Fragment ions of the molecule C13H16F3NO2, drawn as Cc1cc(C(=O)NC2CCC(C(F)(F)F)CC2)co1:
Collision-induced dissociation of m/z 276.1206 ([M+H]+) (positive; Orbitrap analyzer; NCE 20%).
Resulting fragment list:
m=83.049 i=29 <C5H7O+>
m=109.028 i=5 <C6H5O2+>
m=126.055 i=40 <C6H8NO2+>
m=131.067 i=2 <C7H9F2+>
m=140.053 i=18
m=151.073 i=6 <C7H10F3+>
m=276.121 i=100 <C13H17F3NO2+>
